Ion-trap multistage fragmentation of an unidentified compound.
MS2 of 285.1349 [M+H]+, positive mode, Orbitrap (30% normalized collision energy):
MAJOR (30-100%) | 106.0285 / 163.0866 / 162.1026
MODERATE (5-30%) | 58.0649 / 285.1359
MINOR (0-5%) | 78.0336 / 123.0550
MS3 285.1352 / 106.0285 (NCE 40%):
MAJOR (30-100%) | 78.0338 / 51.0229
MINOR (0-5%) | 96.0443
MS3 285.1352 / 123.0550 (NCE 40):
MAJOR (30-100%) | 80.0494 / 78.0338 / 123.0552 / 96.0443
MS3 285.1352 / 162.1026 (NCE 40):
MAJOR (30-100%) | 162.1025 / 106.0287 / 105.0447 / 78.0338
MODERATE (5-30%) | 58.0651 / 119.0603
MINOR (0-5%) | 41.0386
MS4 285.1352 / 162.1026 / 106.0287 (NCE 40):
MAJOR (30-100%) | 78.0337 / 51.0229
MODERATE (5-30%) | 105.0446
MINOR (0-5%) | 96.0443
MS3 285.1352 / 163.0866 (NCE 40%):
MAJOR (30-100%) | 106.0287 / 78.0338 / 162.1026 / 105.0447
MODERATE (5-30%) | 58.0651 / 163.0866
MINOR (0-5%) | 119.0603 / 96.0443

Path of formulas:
C15H17N4O2+, minus C9H13N3O gives C6H4NO+
C15H17N4O2+, minus C9H10N2O gives C6H7N2O+
C15H17N4O2+, minus C6H5NO2 gives C9H12N3+
C15H17N4O2+, minus C6H6N2O gives C9H11N2O+
Formula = C15H16N4O2
Smiles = CC(CNC(=O)c1cccnc1)NC(=O)c1cccnc1
Name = Nicaraven
